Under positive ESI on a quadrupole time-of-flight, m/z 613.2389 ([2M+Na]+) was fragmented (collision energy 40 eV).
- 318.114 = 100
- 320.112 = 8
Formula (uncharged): C15H21NO3S.
